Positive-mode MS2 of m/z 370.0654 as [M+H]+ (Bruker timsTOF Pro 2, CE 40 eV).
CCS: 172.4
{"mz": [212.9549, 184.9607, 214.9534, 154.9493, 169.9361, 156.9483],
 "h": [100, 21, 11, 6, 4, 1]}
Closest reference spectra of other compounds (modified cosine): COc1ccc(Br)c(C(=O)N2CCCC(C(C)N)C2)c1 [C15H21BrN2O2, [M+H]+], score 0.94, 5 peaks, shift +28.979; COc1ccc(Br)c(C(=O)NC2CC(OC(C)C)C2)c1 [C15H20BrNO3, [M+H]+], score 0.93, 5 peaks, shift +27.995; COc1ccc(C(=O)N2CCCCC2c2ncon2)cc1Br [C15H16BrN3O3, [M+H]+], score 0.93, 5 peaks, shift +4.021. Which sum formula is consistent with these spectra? C16H20BrNO4. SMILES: COc1ccc(Br)c(C(=O)N2CCCC(CCC(=O)O)C2)c1. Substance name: 3-[1-(2-bromo-5-methoxybenzoyl)piperidin-3-yl]propanoic acid.
